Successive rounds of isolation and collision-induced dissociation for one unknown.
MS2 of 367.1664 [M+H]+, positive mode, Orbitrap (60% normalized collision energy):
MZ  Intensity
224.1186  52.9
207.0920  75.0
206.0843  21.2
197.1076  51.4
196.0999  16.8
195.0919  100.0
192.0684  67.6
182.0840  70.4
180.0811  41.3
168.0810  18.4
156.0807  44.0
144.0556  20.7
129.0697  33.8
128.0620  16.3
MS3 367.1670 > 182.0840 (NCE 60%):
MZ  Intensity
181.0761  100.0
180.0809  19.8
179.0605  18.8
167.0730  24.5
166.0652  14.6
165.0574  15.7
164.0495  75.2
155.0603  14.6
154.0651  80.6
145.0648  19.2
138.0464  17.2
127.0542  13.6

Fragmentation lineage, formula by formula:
C22H19N6+ -(C10H9N4)-> C12H10N2+
Molecular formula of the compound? C22H18N6. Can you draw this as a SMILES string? Cc1cc(C=CC#N)cc(C)c1Nc1ccnc(Nc2ccc(C#N)cc2)n1. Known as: Rilpivirine.
